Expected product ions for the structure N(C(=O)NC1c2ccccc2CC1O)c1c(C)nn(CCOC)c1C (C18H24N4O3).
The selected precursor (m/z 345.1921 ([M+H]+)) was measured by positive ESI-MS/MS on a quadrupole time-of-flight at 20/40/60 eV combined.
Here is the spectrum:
intense, >30%: m/z 164.0825 [C8H10N3O+] 196.1088 [C9H14N3O2+] 213.1352 [C9H17N4O2+] 345.1927 [C18H25N4O3+]
moderate, 5-30%: m/z 105.0701 [C8H9+] 133.0653 [C9H9O+] 138.0669 [C6H8N3O+]
faint, <5%: m/z 77.0387 [C6H5+] 79.0544 [C6H7+] 80.0494 [C5H6N+] 91.0544 [C7H7+] 94.0653 [C6H8N+] 95.0604 [C5H7N2+] 103.0544 [C8H7+] 115.0547 [C9H7+] 121.0400 [C6H5N2O+] 121.0765 [C7H9N2+] 123.0556 [C6H7N2O+] 132.0815 [C9H10N+] 168.1134 [C8H14N3O+]
